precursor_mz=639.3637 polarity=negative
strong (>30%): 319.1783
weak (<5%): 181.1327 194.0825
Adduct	[2M-H]-
Formula	C16H24N4O3
Smiles	N(C(=O)C1CC1)C1CC(C(=O)O)CC1n1cc(C(C)(C)C)nn1
Instrument	Bruker timsTOF Pro 2
Collision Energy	40 eV
Ccs	251.6
